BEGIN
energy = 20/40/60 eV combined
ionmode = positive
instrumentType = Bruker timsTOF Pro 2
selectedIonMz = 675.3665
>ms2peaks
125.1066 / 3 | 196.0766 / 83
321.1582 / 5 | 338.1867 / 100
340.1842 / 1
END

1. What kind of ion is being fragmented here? [2M+H]+
2. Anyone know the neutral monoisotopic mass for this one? 337.1790
3. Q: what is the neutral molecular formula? C20H23N3O2
4. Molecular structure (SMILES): Cc1c(C(=O)NC2CCCC(C(N)=O)C2)cccc1-c1ccccn1
5. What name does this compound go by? N-(3-carbamoylcyclohexyl)-2-methyl-3-(pyridin-2-yl)benzamide
